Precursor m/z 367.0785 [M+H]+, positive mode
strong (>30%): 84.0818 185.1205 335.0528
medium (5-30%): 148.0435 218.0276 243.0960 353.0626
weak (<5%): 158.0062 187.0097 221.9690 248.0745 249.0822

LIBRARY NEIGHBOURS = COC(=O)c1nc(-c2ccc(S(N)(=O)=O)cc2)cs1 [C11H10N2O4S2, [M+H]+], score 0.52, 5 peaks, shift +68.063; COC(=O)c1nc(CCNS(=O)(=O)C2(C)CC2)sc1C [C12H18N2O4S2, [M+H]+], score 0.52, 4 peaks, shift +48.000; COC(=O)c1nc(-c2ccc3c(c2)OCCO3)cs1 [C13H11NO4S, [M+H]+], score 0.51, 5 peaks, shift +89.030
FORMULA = C16H18N2O4S2
PRECURSOR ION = C16H19N2O4S2+
SMILES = COC(=O)c1nc(-c2ccc(S(=O)(=O)N3CCCCC3)cc2)cs1
INSTRUMENT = Bruker timsTOF Pro 2
COLLISION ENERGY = 40 eV
CCS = 191.4
